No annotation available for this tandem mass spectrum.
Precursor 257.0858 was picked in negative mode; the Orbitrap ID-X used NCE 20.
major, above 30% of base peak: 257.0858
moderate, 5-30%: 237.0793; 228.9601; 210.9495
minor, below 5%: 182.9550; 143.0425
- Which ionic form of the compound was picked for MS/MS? [M-H]-
- Calculate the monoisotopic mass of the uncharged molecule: 258.0928
- Assign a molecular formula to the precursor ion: C10H11F2N4O2-
- Annotate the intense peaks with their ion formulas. 237.0793 C10H10FN4O2-
- Any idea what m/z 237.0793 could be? C10H10FN4O2-
- Which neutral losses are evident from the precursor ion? FH (hydrogen fluoride) to 237.0793
- Anyone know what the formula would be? C10H12F2N4O2
- Hydrogen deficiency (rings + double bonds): 6
- Which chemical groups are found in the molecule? nitrile, pyrimidine
- Connectivity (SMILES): Cn1c(NCC(C)(F)F)c(C#N)c(=O)n(C)c1=O
